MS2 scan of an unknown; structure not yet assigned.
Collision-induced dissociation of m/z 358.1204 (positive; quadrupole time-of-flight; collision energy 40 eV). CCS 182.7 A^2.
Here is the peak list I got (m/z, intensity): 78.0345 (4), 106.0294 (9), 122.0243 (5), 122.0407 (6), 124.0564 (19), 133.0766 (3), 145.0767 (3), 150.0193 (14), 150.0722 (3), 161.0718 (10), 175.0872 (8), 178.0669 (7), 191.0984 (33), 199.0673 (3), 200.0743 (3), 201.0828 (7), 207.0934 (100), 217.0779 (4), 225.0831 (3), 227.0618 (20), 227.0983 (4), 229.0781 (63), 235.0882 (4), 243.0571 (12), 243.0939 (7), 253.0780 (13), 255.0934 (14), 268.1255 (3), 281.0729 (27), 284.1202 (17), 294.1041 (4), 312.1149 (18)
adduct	[M+H]+
neutral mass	357.1125
precursor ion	C18H17FN3O4+
fragments	312.1149 C17H15FN3O2+; 284.1202 C16H15FN3O+; 281.0729 C16H10FN2O2+; 207.0934 C11H12FN2O+; 201.0828 C12H10FN2+; 191.0984 C11H12FN2+; 178.0669 C10H9FNO+; 124.0564 C7H7FN+
neutral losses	CH2O2 (formic acid (or H2O + CO)) to 312.1149
formula	C18H16FN3O4
rdbe	12
groups	carboxylic acid, amide, lactam, benzene ring, pyridine, aryl fluoride
name	5-{[1-(2-fluorophenyl)-2-oxopyrrolidin-3-yl](methyl)carbamoyl}pyridine-2-carboxylic acid
smiles	CN(C(=O)c1ccc(C(=O)O)nc1)C1CCN(c2ccccc2F)C1=O
